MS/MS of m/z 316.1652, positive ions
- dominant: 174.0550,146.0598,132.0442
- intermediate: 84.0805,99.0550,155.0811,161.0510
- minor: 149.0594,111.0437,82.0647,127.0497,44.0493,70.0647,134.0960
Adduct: [M+H]+
Formula: C17H21N3O3
Rdbe: 9
Smiles: CNC(=O)C1CCCCN1C(=O)CCc1nc2ccccc2o1
Instrument: Orbitrap ID-X
Collision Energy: NCE 60%
